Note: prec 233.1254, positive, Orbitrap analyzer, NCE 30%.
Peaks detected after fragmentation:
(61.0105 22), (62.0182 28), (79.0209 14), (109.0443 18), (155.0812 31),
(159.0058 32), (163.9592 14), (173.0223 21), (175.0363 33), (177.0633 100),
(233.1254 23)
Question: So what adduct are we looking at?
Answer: [M+Na]+
Question: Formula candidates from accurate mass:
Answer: C6H19ClN6 (+1.0 ppm), C11H18N2O2 (-3.1 ppm)
Question: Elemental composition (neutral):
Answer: C11H18N2O2
Question: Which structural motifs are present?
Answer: carboxylic acid; pyrazole
Question: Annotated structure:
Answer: CC(C)(C)n1nc(C(=O)O)cc1C(C)C
Question: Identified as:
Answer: 1-tert-butyl-5-(propan-2-yl)-1H-pyrazole-3-carboxylic acid
